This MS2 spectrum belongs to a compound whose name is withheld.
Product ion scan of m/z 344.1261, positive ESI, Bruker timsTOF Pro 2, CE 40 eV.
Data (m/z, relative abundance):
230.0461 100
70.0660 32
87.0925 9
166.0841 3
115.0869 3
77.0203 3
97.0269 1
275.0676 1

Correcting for [M+H]+, the parent compound comes out at 344.1261 - 1.0073 = 343.1188 Da.
Of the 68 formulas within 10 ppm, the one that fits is C12H20F3N3O3S (+3.1 ppm, RDBE 3).
So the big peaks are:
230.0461 C7H11F3NO2S+, loss of C5H10N2O
115.0869 C5H11N2O+, loss of C7H10F3NO2S
87.0925 C4H11N2+, loss of C8H10F3NO3S
70.0660 C4H8N+, loss of C8H13F3N2O3S; pyrrolinium (proline/pyrrolidine immonium)
Q: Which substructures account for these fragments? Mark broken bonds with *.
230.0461 *C1CCCN1S(=O)(=O)CCC(F)(F)F
115.0869 *C(=O)N1CCNCC1
87.0925 *N1CCNCC1
Conclusion: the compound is O=C(C1CCCN1S(=O)(=O)CCC(F)(F)F)N1CCNCC1, formula C12H20F3N3O3S.
